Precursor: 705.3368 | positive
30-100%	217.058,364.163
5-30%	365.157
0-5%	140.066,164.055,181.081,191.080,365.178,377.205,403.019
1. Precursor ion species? [2M+Na]+
2. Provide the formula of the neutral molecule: C19H23N3O3
3. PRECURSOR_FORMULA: C38H46N6NaO6+
4. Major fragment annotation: 364.163 C19H23N3NaO3+, 217.058 C9H10N2NaO3+
5. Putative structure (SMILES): COCCn1cc(NC(=O)NC2(C)Cc3ccccc3C2)ccc1=O
6. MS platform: Bruker timsTOF Pro 2
7. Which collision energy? 60 eV
8. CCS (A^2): 251.4
